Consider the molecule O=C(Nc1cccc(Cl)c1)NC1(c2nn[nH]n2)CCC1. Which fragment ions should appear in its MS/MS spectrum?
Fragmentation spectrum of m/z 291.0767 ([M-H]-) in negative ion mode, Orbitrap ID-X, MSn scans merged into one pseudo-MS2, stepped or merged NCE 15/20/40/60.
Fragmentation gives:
41.014	5	CHN2-
42.010	28
82.041	24
93.046	2	C5H5N2-
110.047	25	C3H4N5-
110.072	7
121.052	3	C5H5N4-
138.078	100	C5H8N5-
164.057	3	C6H6N5O-
291.077	12	C12H12ClN6O-
